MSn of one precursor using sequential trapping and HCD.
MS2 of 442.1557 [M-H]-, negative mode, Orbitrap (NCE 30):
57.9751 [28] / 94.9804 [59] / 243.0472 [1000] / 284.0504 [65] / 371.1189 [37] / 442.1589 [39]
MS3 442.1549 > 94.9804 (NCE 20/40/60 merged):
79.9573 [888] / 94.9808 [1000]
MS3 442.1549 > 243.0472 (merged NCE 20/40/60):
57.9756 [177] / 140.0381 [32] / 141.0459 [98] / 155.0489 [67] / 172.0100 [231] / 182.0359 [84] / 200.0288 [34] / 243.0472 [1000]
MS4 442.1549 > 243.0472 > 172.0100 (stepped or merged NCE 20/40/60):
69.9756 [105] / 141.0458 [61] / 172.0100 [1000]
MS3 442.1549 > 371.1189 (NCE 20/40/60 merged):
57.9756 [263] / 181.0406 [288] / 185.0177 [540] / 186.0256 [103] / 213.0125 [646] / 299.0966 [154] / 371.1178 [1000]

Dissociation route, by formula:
C21H24N5O4S- -(C9H15N2O3)-> C12H9N3OS-
1. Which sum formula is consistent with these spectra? C21H25N5O4S
2. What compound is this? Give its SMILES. CCOC(=O)N1CCN(C(=O)CSc2nc3c([nH]c4ccccc43)c(=O)n2CC)CC1
